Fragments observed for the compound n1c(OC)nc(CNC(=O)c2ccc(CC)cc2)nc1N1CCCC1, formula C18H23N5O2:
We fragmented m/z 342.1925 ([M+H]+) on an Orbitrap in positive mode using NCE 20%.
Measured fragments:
133.064 9
230.129 21
324.182 13
342.192 100
